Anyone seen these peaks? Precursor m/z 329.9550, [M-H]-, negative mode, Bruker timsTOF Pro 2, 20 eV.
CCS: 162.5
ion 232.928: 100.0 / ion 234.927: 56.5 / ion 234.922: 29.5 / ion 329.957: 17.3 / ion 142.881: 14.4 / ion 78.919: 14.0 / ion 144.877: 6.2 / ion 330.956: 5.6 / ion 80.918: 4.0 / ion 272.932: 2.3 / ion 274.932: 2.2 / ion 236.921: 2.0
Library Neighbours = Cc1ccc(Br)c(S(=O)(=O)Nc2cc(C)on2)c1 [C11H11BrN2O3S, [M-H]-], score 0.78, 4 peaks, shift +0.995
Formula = C10H10BrN3O3S
Groups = sulfonamide; benzene ring; aryl bromide
Smiles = Cc1nc(NS(=O)(=O)c2ccc(C)c(Br)c2)no1
